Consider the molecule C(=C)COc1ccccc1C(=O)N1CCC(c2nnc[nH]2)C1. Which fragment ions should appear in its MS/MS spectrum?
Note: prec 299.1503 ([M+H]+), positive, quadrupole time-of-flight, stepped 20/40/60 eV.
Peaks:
# mass	I(rel)
77.0395	0.096
79.0551	0.072
105.0707	0.249
115.0549	0.147
121.0290	0.072
122.0718	0.103
133.0290	0.309
133.0653	0.182
139.0985	0.195
161.0604	1.000
165.0776	0.188
299.1510	0.161
CCS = 169.2
